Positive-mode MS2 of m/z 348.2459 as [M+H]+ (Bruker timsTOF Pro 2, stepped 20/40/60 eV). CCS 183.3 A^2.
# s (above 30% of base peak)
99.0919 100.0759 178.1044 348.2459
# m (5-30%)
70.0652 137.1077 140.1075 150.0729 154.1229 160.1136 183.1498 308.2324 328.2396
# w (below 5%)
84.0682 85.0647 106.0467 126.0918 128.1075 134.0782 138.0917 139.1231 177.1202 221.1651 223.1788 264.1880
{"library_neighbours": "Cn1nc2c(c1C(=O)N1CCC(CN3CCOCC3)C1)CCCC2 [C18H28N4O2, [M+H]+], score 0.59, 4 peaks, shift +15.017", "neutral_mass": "347.2384", "candidate_formulas": "C17H31F2N3O2 (+0.5 ppm), C18H35FNO2P (-0.9 ppm), C20H30FN3O (+3.8 ppm), C15H30F5N3 (+7.6 ppm), C15H33N5O2S (+9.0 ppm); 16 CHNOPSFCl formulas within 10 ppm", "formula": "C17H31F2N3O2", "precursor_ion": "C17H32F2N3O2+", "fragments": "328.2396 C17H31FN3O2+; 308.2324 C17H30N3O2+; 183.1498 C10H19N2O+; 178.1044 C8H14F2NO+; 150.0729 C6H10F2NO+; 140.1075 C8H14NO+; 100.0759 C5H10NO+; 99.0919 C5H11N2+", "neutral_losses": "FH (hydrogen fluoride) to 328.2396", "rdbe": "3", "name": "1-{4-[4,4-difluoro-3-(morpholin-4-yl)butyl]piperazin-1-yl}-3-methylbutan-1-one", "smiles": "CC(C)CC(=O)N1CCN(CCC(C(F)F)N2CCOCC2)CC1"}
